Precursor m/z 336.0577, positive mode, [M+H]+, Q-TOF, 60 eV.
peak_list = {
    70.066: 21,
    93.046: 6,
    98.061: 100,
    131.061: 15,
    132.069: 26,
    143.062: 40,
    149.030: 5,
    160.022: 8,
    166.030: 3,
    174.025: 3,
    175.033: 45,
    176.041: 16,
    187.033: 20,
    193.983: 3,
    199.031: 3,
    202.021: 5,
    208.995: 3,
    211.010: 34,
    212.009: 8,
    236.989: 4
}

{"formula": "C15H14ClN3O2S", "fragments": "211.010 C9H8ClN2S+; 187.033 C10H7N2S+; 175.033 C9H7N2S+; 98.061 C5H8NO+; 70.066 C4H8N+", "smiles": "O=C(CN1CCCC1=O)Nc1cccnc1-c1ccc(Cl)s1", "name": "N-[2-(5-chlorothiophen-2-yl)pyridin-3-yl]-2-(2-oxopyrrolidin-1-yl)acetamide"}
